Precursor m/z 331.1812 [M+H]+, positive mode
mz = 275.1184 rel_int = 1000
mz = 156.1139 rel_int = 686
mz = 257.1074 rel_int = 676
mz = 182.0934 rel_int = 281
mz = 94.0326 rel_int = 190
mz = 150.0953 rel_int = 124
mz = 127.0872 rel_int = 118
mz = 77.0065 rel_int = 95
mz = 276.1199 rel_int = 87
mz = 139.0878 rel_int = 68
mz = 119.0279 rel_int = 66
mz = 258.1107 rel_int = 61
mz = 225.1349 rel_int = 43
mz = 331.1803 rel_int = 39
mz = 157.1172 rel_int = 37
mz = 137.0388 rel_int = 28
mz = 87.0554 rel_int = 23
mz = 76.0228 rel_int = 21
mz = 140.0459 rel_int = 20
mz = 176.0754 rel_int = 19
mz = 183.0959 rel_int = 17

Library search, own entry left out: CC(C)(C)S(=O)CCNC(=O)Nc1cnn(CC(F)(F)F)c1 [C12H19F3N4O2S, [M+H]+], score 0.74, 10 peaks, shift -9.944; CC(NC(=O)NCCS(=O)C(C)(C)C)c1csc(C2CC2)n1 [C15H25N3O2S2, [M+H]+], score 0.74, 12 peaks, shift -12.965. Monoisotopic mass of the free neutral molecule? 330.1726. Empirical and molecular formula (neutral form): C14H26N4O3S. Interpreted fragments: 275.1184 C10H19N4O3S+; 257.1074 C10H17N4O2S+; 182.0934 C8H12N3O2+; 156.1139 C7H14N3O+; 94.0326 C2H8NOS+. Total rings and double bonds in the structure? 4. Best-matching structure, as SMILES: CC(C)c1noc(CCNC(=O)NCCS(=O)C(C)(C)C)n1. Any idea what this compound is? 3-[2-(2-methylpropane-2-sulfinyl)ethyl]-1-{2-[3-(propan-2-yl)-1,2,4-oxadiazol-5-yl]ethyl}urea. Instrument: Bruker timsTOF Pro 2. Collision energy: 20 eV. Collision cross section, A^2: 256.7.
